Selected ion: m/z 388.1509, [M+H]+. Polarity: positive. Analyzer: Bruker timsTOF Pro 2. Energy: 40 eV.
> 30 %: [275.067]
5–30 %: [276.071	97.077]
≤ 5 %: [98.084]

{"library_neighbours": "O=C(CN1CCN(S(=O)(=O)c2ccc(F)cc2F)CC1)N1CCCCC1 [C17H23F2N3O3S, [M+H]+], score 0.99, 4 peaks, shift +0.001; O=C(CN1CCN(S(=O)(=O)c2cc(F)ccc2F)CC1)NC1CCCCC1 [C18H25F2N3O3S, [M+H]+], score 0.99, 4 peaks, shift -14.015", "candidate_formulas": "C20H25N3OS2 (-0.7 ppm), C17H23F2N3O3S (+2.1 ppm), C16H28ClF2NO3S (-2.6 ppm), C19H21F4NO3 (-5.5 ppm), C14H24ClF6NO2 (+9.4 ppm); 106 CHNOPSFCl formulas within 10 ppm", "formula": "C17H23F2N3O3S", "precursor_ion": "C17H24F2N3O3S+", "fragments": "275.067 C11H13F2N2O2S+; 97.077 C5H9N2+", "smiles": "O=C(CN1CCN(S(=O)(=O)c2cc(F)ccc2F)CC1)N1CCCCC1"}
